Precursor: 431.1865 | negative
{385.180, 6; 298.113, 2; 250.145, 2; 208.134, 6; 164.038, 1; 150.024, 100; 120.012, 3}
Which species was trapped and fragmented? [M+HCOO]-
Neutral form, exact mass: 386.1875
Empirical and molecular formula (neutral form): C18H30N2O5S
Looking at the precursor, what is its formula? C19H31N2O7S-
Product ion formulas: 385.180 C18H29N2O5S-; 208.134 C12H18NO2-; 150.024 C4H8NO3S-
Losses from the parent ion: CH2O2 (formic acid from the adduct) to 385.180
Which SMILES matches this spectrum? O=C(CC12CC3CC(CC(O)(C3)C1)C2)NCCS(=O)(=O)N1CCOCC1
Title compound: 2-(3-hydroxyadamantan-1-yl)-N-[2-(morpholine-4-sulfonyl)ethyl]acetamide
MS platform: Bruker timsTOF Pro 2
CE: 40 eV
Collision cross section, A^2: 199.1
